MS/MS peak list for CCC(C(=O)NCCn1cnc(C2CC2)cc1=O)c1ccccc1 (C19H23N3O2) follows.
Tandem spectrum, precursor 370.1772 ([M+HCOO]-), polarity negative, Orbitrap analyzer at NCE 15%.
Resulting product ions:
44.9976 100; 135.0560 7; 324.1718 31
